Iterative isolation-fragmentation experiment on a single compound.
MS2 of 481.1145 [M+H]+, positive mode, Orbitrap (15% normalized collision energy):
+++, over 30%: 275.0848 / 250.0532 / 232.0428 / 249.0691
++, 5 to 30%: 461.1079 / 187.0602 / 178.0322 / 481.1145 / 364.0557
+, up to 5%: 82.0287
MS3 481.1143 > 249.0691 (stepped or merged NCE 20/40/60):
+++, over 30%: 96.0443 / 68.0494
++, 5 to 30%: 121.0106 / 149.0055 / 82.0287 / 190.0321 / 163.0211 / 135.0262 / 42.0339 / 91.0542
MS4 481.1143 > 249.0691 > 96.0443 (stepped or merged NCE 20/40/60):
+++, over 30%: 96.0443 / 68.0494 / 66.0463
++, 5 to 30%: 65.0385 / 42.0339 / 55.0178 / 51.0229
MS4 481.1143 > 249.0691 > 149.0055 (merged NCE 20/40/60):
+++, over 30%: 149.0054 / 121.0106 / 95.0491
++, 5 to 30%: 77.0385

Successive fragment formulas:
C21H20F3N4O4S+ -(C9H7F3N2O2)-> C12H13N2O2S+ -(C7H7NOS)-> C5H6NO+
C21H20F3N4O4S+ -(C9H7F3N2O2)-> C12H13N2O2S+ -(C4H8N2O)-> C8H5OS+
FORMULA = C21H19F3N4O4S
SMILES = c1(C(=O)NCCNc2ccc(C(F)(F)F)cc2[N+](=O)[O-])ccccc1SCc1cc(C)no1
